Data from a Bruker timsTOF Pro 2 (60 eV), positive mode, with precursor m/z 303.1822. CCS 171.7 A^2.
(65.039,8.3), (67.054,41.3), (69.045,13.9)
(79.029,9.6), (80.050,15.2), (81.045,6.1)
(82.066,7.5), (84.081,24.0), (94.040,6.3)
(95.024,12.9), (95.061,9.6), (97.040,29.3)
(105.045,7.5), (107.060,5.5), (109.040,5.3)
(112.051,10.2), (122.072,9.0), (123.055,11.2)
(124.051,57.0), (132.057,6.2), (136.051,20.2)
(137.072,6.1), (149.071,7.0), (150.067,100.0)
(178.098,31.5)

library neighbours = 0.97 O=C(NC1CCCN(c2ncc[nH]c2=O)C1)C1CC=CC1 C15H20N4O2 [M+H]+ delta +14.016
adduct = [M+H]+
neutral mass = 302.1743
candidate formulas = C16H22N4O2 (+2.1 ppm), C14H27N2O3P (-3.3 ppm), C15H27ClN2O2 (-3.9 ppm), C10H24F2N4O4 (-5.4 ppm), C11H22F4N4O (+6.5 ppm); 16 CHNOPSFCl formulas within 10 ppm
formula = C16H22N4O2
groups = amide, piperidine
smiles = O=C(CC1C=CCC1)NC1CCCN(c2ncc[nH]c2=O)C1
